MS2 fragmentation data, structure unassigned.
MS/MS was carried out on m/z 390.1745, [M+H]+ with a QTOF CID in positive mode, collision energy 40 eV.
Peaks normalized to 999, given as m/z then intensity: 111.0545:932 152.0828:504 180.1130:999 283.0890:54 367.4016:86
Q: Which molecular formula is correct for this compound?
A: C19H21F2N5O2
Q: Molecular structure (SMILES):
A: COc1cc(N2CCN(C3CCN(c4c(F)cccc4F)C3=O)CC2)ncn1
